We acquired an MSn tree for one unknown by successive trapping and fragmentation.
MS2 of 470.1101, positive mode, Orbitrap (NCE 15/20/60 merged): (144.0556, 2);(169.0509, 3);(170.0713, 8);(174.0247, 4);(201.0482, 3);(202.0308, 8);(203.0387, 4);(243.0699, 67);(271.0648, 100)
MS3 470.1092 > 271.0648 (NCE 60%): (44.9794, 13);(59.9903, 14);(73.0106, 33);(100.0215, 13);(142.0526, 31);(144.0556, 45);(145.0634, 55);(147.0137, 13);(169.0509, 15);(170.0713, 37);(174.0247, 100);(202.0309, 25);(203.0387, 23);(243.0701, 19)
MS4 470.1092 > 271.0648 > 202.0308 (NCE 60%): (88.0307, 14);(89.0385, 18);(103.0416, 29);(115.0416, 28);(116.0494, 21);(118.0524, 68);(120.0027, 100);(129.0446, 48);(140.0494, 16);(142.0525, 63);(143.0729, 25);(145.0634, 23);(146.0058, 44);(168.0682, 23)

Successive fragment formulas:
C25H20N5OS2+ -(C12H9NS)-> C13H11N4OS+ -(C4H5O)-> C9H6N4S+
Adduct: [M+H]+
Formula: C25H19N5OS2
Smiles: CCC(Sc1nnc2c(n1)[nH]c1ccccc12)C(=O)N1c2ccccc2Sc2ccccc21
Name: inauhzin
